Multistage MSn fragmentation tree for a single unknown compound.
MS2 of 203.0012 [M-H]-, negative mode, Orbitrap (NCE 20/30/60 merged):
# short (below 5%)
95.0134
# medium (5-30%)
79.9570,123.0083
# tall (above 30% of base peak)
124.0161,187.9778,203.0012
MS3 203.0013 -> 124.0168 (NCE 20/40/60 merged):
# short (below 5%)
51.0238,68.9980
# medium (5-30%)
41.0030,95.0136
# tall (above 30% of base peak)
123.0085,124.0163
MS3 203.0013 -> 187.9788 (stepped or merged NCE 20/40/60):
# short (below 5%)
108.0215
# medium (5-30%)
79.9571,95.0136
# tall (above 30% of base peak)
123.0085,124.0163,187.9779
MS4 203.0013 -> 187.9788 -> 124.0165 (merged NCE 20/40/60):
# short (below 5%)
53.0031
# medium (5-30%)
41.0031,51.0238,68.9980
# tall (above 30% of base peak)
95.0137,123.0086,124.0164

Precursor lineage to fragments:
C7H7O5S- -(CH3)-> C6H4O5S-
FORMULA	C7H8O5S
SMILES	COc1cc(S(=O)(=O)O)ccc1O
NAME	4-hydroxy-3-methoxybenzenesulfonic acid
